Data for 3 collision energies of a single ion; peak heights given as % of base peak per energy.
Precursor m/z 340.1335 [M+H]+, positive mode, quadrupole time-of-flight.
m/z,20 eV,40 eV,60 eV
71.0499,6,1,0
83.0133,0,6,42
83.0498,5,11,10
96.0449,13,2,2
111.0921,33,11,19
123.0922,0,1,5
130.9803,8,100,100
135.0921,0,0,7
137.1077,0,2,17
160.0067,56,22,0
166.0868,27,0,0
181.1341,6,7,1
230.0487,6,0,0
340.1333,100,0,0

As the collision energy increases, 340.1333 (C15H22N3O4S+) gives way to 130.9803 (C4H3O3S+) as the dominant ion.
Peak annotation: 160.0067 C5H6NO3S+; 137.1077 C8H13N2+; 130.9803 C4H3O3S+; 111.0921 C6H11N2+; 96.0449 C5H6NO+; 83.0498 C5H7O+. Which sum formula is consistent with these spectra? C15H21N3O4S. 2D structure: Cc1nn(C)c(C)c1C1OCCC1CNS(=O)(=O)c1ccco1.
